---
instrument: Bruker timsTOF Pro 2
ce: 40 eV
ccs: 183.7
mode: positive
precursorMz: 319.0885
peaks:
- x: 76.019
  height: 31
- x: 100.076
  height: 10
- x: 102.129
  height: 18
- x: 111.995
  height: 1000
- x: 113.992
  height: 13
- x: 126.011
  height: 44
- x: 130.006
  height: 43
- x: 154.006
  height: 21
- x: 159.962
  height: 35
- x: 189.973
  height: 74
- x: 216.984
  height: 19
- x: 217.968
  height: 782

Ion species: [M+H]+. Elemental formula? C13H19ClN2O3S. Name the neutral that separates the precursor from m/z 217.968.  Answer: C6H15N. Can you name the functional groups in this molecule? amide, sulfone, pyridine, aryl chloride. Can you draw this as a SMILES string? CC(C)N(C(=O)CS(=O)(=O)c1ncccc1Cl)C(C)C.
